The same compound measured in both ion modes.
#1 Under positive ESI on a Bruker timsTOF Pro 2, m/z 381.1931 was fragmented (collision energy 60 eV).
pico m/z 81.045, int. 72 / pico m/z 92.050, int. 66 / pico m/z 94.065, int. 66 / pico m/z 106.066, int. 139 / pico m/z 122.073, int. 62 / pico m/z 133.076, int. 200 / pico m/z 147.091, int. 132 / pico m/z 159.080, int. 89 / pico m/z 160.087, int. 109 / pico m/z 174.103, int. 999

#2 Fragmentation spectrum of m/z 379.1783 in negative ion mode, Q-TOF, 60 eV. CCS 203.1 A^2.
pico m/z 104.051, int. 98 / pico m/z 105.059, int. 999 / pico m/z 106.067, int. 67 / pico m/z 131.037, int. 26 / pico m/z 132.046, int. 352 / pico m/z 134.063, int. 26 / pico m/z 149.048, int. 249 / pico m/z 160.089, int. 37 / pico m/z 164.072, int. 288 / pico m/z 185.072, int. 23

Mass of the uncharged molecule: 380.1858 from 381.1931 as [M+H]+, 380.1856 from 379.1783 as [M-H]-.
Which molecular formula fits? C21H24N4O3
Which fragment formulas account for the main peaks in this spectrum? from the [M-H]- precursor, 164.072 C9H10NO2-, 132.046 C8H6NO-, 106.067 C7H8N-, 105.059 C7H7N-, 104.051 C7H6N-
Tentative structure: Cc1c(NC(=O)CCc2c(C)nc3cc(C)nn3c2C)cccc1C(=O)OC
